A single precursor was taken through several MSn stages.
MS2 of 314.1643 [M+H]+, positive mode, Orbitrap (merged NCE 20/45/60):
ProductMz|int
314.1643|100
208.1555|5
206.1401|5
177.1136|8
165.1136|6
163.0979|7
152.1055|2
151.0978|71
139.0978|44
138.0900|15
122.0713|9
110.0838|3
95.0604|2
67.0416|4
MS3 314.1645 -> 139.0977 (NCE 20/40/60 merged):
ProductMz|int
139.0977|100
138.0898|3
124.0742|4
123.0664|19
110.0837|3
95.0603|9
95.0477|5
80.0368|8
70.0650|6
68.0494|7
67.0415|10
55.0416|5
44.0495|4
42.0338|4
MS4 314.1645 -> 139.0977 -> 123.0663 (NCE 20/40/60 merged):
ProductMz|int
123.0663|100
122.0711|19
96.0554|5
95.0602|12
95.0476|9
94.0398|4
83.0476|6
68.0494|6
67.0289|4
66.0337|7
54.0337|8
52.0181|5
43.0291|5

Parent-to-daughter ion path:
C13H24N5O2S+ -(C7H13NO2S)-> C6H11N4+ -(CH4)-> C5H7N4+
- Identify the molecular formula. C13H23N5O2S
- SMILES: N1(S(=O)(=O)CCC)CCN(c2cc(N(C)C)cnn2)CC1
